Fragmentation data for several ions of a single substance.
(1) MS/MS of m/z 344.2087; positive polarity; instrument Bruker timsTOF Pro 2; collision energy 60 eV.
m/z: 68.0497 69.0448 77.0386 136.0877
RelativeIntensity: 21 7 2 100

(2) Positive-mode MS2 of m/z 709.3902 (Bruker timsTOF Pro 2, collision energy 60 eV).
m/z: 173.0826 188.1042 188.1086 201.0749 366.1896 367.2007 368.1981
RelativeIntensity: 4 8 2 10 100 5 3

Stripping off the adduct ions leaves 343.2014 from 344.2087 as [M+H]+, 343.2005 from 709.3902 as [2M+Na]+.
Q: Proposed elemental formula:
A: C18H25N5O2
Q: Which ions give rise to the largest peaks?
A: from the [M+H]+ precursor, 136.0877 C7H10N3+, 69.0448 C3H5N2+, 68.0497 C4H6N+
Q: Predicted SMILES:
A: Cc1nc2n(n1)CCCC2NC(=O)NC(C)C(C)Oc1ccccc1
Q: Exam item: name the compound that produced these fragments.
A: 3-{2-methyl-5H,6H,7H,8H-[1,2,4]triazolo[1,5-a]pyridin-8-yl}-1-(3-phenoxybutan-2-yl)urea
